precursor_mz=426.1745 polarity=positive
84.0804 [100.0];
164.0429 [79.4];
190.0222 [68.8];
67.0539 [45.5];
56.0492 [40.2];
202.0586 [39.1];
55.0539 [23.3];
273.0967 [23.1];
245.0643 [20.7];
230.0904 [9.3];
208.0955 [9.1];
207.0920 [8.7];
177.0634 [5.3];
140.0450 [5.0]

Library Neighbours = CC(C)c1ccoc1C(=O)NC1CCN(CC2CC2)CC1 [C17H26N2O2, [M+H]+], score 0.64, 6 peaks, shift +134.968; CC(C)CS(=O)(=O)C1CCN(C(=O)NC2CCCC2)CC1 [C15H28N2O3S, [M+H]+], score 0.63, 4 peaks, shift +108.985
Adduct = [M+H]+
Neutral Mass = 425.1675
Formula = C19H22F3N5O3
Precursor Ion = C19H23F3N5O3+
Diagnostic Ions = 84.0804 = tetrahydropyridinium (piperidine type)
Rdbe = 10
Groups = methoxy; urea; benzene ring; piperidine; pyrimidine; trifluoromethyl
Smiles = COc1ccc(NC(=O)N2CCC(Nc3cc(C(F)(F)F)ncn3)CC2)cc1OC
Instrument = Orbitrap ID-X
Collision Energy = NCE 60
